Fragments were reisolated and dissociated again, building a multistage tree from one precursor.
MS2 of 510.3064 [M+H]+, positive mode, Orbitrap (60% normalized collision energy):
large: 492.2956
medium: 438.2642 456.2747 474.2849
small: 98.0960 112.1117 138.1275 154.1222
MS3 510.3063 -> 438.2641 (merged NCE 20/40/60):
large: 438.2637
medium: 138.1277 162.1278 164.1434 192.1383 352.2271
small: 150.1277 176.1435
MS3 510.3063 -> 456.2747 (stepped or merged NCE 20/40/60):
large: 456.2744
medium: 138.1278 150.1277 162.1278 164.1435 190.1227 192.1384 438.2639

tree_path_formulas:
C27H44NO8+ -(H8O4)-> C27H36NO4+
C27H44NO8+ -(H6O3)-> C27H38NO5+
1. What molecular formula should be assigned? C27H43NO8
2. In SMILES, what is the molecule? CC1CCC2N(C1)CC1C(C(O)C(O)C3(O)C1CC14OC5(O)C(O)CCC1(C)C5CC(O)C34)C2(C)O
3. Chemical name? Germine
4. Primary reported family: Melanthiaceae
